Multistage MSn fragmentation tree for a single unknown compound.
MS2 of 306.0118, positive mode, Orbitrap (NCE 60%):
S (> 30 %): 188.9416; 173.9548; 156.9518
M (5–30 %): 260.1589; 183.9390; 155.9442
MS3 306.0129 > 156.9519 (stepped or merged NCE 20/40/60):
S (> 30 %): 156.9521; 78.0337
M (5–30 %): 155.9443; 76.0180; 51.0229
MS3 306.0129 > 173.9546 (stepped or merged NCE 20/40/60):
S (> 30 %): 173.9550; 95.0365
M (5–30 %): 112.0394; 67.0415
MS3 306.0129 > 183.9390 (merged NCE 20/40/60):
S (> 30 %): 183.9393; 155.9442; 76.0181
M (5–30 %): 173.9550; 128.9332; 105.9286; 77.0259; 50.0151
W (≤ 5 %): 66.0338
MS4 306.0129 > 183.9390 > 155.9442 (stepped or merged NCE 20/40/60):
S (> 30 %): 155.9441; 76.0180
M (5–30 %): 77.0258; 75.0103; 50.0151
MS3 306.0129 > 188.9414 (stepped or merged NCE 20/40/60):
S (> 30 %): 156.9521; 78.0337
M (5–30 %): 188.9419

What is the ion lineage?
C14H13BrNO2+ -(C9H9O2)-> C5H4BrN+
C14H13BrNO2+ -(C9H8O)-> C5H5BrNO+
C14H13BrNO2+ -(C8H10O)-> C6H3BrNO+ -(CO)-> C5H3BrN+
1. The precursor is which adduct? [M+H]+
2. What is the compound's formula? C14H12BrNO2
3. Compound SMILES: Cc1cccc(OC(=O)c2cncc(Br)c2)c1C
